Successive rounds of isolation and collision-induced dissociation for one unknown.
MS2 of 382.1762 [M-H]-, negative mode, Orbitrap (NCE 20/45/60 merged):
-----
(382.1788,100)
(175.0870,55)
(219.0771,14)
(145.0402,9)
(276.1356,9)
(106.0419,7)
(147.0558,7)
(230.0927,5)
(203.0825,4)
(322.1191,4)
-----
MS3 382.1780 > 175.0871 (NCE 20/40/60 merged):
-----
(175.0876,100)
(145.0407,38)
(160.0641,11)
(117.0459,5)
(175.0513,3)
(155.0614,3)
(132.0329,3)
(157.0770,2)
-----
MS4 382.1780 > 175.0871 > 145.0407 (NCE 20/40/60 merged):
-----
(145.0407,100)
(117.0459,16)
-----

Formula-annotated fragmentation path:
C21H24N3O4- -(C11H13NO3)-> C10H11N2O- -(C2H6)-> C8H5N2O-
What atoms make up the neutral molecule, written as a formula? C21H25N3O4
Tentative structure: COc1ccccc1CN(CCO)C(=O)c1ccc2c(c1)NC(=O)C(C)N2C
